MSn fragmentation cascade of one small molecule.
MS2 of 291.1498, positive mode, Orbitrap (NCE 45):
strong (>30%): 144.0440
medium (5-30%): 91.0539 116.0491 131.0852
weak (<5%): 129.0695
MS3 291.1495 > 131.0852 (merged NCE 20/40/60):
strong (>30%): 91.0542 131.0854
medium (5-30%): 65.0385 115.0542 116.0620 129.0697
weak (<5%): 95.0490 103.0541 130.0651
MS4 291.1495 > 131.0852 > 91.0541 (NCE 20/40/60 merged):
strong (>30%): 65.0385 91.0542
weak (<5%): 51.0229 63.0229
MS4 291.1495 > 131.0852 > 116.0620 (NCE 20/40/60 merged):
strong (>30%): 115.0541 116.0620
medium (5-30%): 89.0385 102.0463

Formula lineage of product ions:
C19H19N2O+ -(C9H8N2O)-> C10H11+ -(C3H4)-> C7H7+
C19H19N2O+ -(C9H8N2O)-> C10H11+ -(CH3)-> C9H8+
Adduct	[M+H]+
Formula	C19H18N2O
Smiles	C1CN(C(=O)c2cccc(C#N)c2C)CC1c1ccccc1
Name	2-methyl-3-(3-phenylpyrrolidine-1-carbonyl)benzonitrile
